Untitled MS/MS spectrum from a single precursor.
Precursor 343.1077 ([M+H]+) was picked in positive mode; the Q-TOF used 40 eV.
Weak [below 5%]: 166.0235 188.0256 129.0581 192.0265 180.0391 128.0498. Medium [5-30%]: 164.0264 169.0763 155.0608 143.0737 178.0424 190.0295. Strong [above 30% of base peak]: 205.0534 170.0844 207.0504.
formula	C16H15ClN6O
smiles	Cn1ccc(C(NC(=O)c2nccnc2N)c2ccc(Cl)cc2)n1
